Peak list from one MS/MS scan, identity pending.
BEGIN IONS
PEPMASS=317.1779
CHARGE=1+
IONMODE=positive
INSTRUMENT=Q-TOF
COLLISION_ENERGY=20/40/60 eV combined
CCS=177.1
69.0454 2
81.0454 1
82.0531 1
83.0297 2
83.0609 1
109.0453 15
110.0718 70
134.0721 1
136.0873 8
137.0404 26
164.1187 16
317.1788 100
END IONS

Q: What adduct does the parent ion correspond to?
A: [M+H]+
Q: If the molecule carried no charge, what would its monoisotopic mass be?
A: 316.1699
Q: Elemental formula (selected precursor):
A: C17H22FN4O+
Q: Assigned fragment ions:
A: 164.1187 C9H14N3+, 137.0404 C8H6FO+, 136.0873 C7H10N3+, 110.0718 C5H8N3+, 109.0453 C7H6F+
Q: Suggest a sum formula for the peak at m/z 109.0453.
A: C7H6F+
Q: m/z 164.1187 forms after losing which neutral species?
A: C8H8FNO
Q: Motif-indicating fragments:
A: 109.0453 = fluorobenzyl
Q: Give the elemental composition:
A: C17H21FN4O
Q: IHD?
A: 9
Q: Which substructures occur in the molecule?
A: amide; benzene ring; piperidine; imidazole; aryl fluoride
Q: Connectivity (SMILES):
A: Cc1ccc(C(=O)NC2CCN(c3nccn3C)CC2)cc1F
